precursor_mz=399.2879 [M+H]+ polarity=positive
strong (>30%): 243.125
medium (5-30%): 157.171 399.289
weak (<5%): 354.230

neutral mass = 398.2794
formula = C22H34N6O
smiles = CN(C)CCN(C(=O)Nc1cc(C(C)(C)C)nn1-c1ccccn1)C1CCCC1
instrument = Bruker timsTOF Pro 2
collision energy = 20 eV
ccs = 208.5
